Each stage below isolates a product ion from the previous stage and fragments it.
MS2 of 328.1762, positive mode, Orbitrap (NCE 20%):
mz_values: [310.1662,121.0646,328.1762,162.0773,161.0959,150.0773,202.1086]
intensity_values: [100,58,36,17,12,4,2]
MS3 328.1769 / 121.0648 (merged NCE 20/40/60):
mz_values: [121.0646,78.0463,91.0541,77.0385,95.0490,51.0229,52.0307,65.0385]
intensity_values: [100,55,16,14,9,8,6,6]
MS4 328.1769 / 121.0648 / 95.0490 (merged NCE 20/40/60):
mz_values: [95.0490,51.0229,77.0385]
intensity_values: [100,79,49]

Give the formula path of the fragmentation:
C17H22N5O2+, minus C9H13N5O gives C8H9O+, minus C2H2 gives C6H7O+
Determine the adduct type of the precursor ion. [M+H]+
State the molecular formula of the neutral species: C17H21N5O2
Tentative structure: COc1ccc(CC(C)(O)CNc2ncnc3c2ncn3C)cc1
